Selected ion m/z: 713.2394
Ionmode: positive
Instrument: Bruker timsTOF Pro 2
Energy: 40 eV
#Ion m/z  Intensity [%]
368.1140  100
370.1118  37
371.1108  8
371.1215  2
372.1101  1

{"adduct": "[2M+Na]+", "formula": "C18H20ClN3O2"}
